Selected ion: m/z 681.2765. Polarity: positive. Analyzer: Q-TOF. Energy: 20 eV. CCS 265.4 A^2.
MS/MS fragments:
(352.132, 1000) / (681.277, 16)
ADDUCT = [2M+Na]+
FORMULA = C19H20FNO3
FRAGMENTS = 352.132 C19H20FNNaO3+
